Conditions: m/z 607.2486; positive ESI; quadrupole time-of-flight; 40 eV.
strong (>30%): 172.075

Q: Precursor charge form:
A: [2M+H]+
Q: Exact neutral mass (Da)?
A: 303.1219
Q: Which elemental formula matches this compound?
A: C15H17N3O4
Q: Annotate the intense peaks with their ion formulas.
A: 172.075 C11H10NO+
Q: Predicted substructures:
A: ester, amide, imide, aniline nitrogen, urea, benzene ring
Q: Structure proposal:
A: CC(OC(=O)c1ccc(N2CC=CC2)cc1)C(=O)NC(N)=O
